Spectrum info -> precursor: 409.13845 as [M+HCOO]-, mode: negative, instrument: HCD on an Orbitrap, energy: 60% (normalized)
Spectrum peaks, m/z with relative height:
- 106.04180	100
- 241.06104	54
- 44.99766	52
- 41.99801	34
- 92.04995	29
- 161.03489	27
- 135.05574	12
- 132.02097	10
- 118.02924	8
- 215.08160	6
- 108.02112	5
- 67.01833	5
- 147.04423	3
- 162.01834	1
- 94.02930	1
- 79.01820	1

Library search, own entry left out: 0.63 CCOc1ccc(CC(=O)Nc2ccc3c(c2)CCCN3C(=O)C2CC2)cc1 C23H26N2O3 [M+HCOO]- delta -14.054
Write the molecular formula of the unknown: C21H20N2O4
Give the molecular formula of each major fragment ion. 241.06104 C13H9N2O3-; 161.03489 C8H5N2O2-; 106.04180 C7H6O-; 92.04995 C6H6N-; 41.99801 CNO-
List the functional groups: amide, methoxy, benzene ring, furan
Compound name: N-(2-furylmethyl)-3-{[(4-methoxyphenyl)acetyl]amino}benzamide
Structure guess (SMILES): COc1ccc(CC(=O)Nc2cccc(C(=O)NCc3ccco3)c2)cc1
